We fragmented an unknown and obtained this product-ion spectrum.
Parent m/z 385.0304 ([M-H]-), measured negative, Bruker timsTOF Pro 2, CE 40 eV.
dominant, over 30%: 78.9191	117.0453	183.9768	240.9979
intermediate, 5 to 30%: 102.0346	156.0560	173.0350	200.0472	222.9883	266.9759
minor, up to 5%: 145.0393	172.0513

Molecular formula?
C17H15BrN4O2
Annotated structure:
Cc1cc(Br)ccc1NC(=O)CNC(=O)c1cnn2ccccc12
What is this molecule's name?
N-(4-bromo-2-methylphenyl)-2-({pyrazolo[1,5-a]pyridin-3-yl}formamido)acetamide
